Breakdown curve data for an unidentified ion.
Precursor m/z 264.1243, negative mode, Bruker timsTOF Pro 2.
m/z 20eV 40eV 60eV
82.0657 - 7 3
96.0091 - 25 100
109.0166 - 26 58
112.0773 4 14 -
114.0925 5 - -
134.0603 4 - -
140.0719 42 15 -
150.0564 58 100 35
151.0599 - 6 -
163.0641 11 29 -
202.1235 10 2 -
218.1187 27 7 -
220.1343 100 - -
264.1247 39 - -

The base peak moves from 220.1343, C13H18NO2-, at the lowest energy to 96.0091, C4H2NO2-, at the highest.
Adduct: [M-H]-
Fragments: 220.1343 C13H18NO2-, 218.1187 C13H16NO2-, 202.1235 C13H16NO-, 163.0641 C9H9NO2-, 150.0564 C8H8NO2-, 140.0719 C7H10NO2-, 112.0773 C6H10NO-, 109.0166 C5H3NO2-
Formula: C14H19NO4
Name: 2-(1,3-dioxo-2,3,3a,4,7,7a-hexahydro-1H-isoindol-2-yl)-4-methylpentanoic acid
Smiles: CC(C)CC(C(=O)O)N1C(=O)C2CC=CCC2C1=O
